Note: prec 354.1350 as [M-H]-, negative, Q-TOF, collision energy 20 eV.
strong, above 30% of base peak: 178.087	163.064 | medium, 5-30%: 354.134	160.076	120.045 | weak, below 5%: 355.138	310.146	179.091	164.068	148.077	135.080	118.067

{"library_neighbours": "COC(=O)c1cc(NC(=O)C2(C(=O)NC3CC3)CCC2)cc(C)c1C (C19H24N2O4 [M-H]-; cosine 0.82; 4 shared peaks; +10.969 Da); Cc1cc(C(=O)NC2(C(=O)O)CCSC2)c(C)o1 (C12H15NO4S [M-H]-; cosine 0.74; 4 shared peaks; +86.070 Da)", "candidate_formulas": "C20H21NO5 (+0.9 ppm), C12H22F5NO5 (+1.3 ppm), C10H19F6N5O2 (-5.7 ppm), C12H26ClN5O3S (-6.2 ppm), C12H24Cl2FN7 (-8.9 ppm); 64 CHNOPSFCl formulas within 10 ppm", "formula": "C20H21NO5", "precursor_ion": "C20H20NO5-", "groups": "carboxylic acid; amide; methoxy; benzene ring", "smiles": "COc1ccc(CNC(=O)CC2OCCc3ccccc32)cc1C(=O)O"}
